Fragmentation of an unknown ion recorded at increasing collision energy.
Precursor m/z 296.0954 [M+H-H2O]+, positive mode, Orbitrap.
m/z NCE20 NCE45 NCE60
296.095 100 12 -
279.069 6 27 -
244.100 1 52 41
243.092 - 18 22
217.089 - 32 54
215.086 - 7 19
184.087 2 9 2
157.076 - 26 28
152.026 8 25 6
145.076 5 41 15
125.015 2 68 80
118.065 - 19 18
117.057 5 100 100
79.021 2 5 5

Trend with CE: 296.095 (C17H15ClN3+) dominant early, 117.057 (C8H7N+) dominant late.
Q: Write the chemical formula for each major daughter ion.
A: 279.069 C17H12ClN2+; 244.100 C17H12N2+; 243.092 C17H11N2+; 157.076 C10H9N2+; 152.026 C8H7ClN+; 145.076 C9H9N2+; 125.015 C7H6Cl+; 118.065 C8H8N+
Q: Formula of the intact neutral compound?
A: C17H16ClN3O
Q: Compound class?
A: Benzene and substituted derivatives / Diphenylmethanes
Q: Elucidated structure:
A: NCC(O)(c1ccc(Cl)cc1)c1ccc(-c2cn[nH]c2)cc1
